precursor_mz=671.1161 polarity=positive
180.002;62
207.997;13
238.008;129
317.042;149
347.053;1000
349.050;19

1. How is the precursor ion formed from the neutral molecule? [2M+Na]+
2. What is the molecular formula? C16H14F2O3S
3. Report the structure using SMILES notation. O=S(Cc1cccc(F)c1)Cc1cc(F)cc2c1OCOC2
4. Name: 6-fluoro-8-{[(3-fluorophenyl)methanesulfinyl]methyl}-2,4-dihydro-1,3-benzodioxine
5. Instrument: Bruker timsTOF Pro 2
6. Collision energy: 20/40/60 eV combined
7. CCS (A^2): 232.7
